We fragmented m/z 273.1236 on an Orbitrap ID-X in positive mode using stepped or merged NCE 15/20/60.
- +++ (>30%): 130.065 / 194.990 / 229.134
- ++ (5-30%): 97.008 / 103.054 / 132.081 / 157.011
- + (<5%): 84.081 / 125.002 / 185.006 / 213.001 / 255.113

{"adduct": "[M+H]+", "formula": "C15H16N2O3", "precursor_ion": "C15H17N2O3+", "fragments": "255.113 C15H15N2O2+; 229.134 C14H17N2O+; 132.081 C9H10N+; 130.065 C9H8N+; 125.002 C9HO+; 97.008 C8H+; 84.081 C5H10N+", "smiles": "O=C(O)c1cn(CC(=O)N2CCCC2)c2ccccc12"}
